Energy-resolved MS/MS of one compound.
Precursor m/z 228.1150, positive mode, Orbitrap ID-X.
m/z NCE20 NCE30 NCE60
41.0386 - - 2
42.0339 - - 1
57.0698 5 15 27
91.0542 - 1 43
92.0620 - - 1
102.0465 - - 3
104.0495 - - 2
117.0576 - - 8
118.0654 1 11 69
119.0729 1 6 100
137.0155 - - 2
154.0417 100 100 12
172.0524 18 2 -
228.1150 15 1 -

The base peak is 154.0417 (C8H9ClN+) when the collision energy is low and 119.0729 (C8H9N+) when it is high.
Precursor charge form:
[M+H]+
Note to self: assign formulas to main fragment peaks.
172.0524 C8H11ClNO+, 154.0417 C8H9ClN+, 119.0729 C8H9N+, 118.0654 C8H8N+, 91.0542 C7H7+, 57.0698 C4H9+
Candidate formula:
C12H18ClNO
Structure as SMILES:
CC(C)(C)NCC(O)c1ccccc1Cl
State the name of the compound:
2-(tert-butylamino)-1-(2-chlorophenyl)ethanol
